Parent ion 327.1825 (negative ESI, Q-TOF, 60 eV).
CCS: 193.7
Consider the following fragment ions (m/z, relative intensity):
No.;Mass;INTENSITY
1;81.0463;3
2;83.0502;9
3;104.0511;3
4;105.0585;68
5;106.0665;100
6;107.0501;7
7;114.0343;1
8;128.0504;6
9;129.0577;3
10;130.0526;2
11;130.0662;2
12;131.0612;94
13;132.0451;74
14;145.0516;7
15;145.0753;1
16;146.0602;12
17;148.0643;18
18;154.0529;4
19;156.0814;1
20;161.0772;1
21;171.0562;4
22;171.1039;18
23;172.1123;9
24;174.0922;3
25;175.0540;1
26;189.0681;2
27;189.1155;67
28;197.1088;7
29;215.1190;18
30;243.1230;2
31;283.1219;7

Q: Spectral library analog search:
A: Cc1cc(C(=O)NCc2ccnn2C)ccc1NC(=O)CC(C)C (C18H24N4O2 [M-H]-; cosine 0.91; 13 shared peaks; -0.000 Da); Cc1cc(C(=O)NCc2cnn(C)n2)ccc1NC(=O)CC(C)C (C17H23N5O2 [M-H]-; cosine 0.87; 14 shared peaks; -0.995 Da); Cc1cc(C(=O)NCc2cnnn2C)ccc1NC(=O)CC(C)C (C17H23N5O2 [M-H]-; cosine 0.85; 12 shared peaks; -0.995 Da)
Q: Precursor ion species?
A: [M-H]-
Q: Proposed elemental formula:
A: C18H24N4O2
Q: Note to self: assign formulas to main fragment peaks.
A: 215.1190 C13H15N2O-, 171.1039 C12H13N-, 148.0643 C8H8N2O-, 146.0602 C9H8NO-, 132.0451 C8H6NO-, 131.0612 C8H7N2-, 106.0665 C7H8N-, 105.0585 C7H7N-
Q: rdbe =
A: 9
Q: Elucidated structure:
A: Cc1cc(C(=O)NCc2cncn2C)ccc1NC(=O)CC(C)C
Q: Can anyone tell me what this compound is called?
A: 3-methyl-N-[(1-methyl-1H-imidazol-5-yl)methyl]-4-(3-methylbutanamido)benzamide
